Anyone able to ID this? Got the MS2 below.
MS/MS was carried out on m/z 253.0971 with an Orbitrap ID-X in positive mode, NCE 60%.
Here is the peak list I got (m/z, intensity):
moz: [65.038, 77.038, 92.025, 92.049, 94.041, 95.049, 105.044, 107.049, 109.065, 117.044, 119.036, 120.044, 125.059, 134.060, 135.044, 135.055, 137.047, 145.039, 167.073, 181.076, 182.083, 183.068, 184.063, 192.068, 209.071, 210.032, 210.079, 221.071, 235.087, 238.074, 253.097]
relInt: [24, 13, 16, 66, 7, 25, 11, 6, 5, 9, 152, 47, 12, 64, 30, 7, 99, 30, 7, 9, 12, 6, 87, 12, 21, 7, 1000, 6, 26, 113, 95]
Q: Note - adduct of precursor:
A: [M+H]+
Q: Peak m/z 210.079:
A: C13H10N2O+
Q: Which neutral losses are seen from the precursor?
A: CH3 (a methyl radical) to 238.074
Q: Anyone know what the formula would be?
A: C15H12N2O2
Q: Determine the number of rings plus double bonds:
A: 11
Q: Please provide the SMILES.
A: COc1cccc(-c2nc(=O)c3ccccc3[nH]2)c1
